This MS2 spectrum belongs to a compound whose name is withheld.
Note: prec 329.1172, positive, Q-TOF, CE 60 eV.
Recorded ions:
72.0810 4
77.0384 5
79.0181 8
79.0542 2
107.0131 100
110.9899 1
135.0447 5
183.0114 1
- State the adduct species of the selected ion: [M+H]+
- Report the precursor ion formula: C14H21N2O5S+
- To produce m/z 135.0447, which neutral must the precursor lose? C6H14N2O3S
- Substructure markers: 77.0384 = phenyl, 72.0810 = valine immonium
- What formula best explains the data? C14H20N2O5S
- How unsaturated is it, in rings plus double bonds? 6
- Groups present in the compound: amide; sulfonamide; benzene ring
- What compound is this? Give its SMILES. CNC(=O)C(NS(=O)(=O)c1cccc2c1OCCO2)C(C)C
